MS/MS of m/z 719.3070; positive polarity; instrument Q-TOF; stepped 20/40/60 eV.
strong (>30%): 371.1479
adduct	[2M+Na]+
formula	C20H20N4O2
rdbe	13
